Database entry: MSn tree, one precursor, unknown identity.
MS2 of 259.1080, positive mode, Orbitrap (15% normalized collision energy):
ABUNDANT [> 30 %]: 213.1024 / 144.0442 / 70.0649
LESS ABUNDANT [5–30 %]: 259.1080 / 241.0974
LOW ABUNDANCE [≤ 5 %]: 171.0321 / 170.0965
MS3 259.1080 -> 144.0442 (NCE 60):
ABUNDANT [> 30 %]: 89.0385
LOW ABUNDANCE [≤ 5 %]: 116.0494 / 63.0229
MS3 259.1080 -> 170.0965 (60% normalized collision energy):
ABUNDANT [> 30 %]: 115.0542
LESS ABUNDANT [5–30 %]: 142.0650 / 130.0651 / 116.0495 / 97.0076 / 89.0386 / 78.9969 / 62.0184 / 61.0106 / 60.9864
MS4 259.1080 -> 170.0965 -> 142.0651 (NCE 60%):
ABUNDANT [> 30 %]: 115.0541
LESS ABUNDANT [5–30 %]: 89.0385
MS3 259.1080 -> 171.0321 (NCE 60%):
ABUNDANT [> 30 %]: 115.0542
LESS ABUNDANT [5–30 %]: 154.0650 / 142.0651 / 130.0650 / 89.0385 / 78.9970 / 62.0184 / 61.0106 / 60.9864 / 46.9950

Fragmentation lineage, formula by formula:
C14H15N2O3+ -(C5H9NO2)-> C9H6NO+
Precursor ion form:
[M+H]+
Formula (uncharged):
C14H14N2O3
Which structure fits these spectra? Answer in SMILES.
O=C(NC1(C(=O)O)CCC1)c1cc2ccccc2[nH]1
